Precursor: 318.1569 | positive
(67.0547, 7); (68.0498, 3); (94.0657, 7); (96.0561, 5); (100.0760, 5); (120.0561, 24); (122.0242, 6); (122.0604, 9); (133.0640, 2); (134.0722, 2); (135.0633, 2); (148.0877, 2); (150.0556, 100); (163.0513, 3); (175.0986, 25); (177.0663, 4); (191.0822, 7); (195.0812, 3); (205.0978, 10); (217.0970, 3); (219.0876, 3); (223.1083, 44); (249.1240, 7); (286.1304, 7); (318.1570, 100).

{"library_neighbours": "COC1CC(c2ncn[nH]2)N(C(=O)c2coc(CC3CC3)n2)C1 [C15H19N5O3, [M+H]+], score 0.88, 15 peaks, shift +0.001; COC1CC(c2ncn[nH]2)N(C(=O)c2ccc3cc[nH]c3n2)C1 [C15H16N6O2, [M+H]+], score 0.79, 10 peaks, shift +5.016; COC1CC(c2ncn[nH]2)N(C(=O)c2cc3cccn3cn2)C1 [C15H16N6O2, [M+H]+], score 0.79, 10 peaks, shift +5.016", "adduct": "[M+H]+", "candidate_formulas": "C12H26ClF2N3S (-2.5 ppm), C13H24N3O4P (-2.6 ppm), C15H19N5O3 (+2.6 ppm), C10H25F2N5S2 (-7.3 ppm), C12H20F5N3O (-9.6 ppm); 31 CHNOPSFCl formulas within 10 ppm", "formula": "C15H19N5O3", "name": "5-[(2S,4R)-1-(2-cyclobutyl-1,3-oxazole-4-carbonyl)-4-methoxypyrrolidin-2-yl]-1H-1,2,4-triazole", "smiles": "COC1CC(c2ncn[nH]2)N(C(=O)c2coc(C3CCC3)n2)C1", "instrument": "Bruker timsTOF Pro 2", "collision_energy": "stepped 20/40/60 eV", "ccs": "175.0"}
